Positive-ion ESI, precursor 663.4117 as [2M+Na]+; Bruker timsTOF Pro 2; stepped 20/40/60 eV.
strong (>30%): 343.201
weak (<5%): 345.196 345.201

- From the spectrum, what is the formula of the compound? C18H28N2O3
- Looking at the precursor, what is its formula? C36H56N4NaO6+
